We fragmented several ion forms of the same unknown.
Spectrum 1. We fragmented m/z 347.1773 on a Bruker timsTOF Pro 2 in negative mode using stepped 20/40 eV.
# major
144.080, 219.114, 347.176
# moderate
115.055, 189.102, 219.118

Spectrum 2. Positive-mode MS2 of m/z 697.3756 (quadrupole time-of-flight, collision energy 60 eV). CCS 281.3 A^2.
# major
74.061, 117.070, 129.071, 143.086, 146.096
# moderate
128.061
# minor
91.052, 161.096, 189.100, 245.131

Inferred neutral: 348.1846 from 347.1773 as [M-H]-; 348.1842 from 697.3756 as [2M+H]+
Candidate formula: C22H24N2O2
Q: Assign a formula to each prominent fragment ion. from the [M-H]- precursor, 219.114 C12H15N2O2-, 189.102 C11H13N2O-, 144.080 C10H10N-, 115.055 C9H7-
In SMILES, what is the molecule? O=C(NC1CCOC(c2ccccc2)C1)NC1C2Cc3ccccc3C21
